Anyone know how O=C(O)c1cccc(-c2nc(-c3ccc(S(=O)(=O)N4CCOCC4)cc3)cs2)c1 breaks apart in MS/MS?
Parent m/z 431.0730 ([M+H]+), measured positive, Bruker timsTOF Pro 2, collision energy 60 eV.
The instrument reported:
{x:281.051, I:999; x:134.019, I:847; x:280.044, I:466, id:C16H10NO2S+; x:236.053, I:55, id:C15H10NS+; x:133.011, I:55; x:89.039, I:47, id:C7H5+; x:234.037, I:31, id:C15H8NS+; x:90.047, I:31; x:268.044, I:30; x:235.045, I:29; x:165.001, I:22, id:C8H5O2S+}
